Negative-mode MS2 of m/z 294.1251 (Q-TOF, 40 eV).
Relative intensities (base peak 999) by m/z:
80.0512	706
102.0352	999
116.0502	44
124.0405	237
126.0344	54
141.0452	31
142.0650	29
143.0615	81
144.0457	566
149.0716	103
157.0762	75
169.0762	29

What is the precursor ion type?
[M-H]-
Molecular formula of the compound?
C17H17N3O2
Annotated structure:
Cc1cc[nH]c1C(=O)N1CCOC(c2cccc(C#N)c2)C1
